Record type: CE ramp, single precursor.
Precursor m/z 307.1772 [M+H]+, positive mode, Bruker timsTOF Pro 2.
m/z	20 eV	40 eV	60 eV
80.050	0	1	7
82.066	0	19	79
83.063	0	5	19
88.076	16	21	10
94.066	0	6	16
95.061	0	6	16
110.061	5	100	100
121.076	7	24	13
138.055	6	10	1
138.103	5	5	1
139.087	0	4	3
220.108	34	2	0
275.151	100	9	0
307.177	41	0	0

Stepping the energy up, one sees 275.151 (C14H19N4O2+) lose its lead to 110.061 (C6H8NO+).
Q: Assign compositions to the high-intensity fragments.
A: 275.151 C14H19N4O2+; 220.108 C11H14N3O2+; 138.055 C7H8NO2+; 121.076 C7H9N2+; 110.061 C6H8NO+; 95.061 C5H7N2+; 94.066 C6H8N+; 88.076 C4H10NO+
Q: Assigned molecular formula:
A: C15H22N4O3
Q: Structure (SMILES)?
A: C1C(=O)N(CCOC)CC1C(=O)N1CC(n2cc(C)cn2)C1
Q: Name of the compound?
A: 1-(2-methoxyethyl)-4-[3-(4-methyl-1H-pyrazol-1-yl)azetidine-1-carbonyl]pyrrolidin-2-one
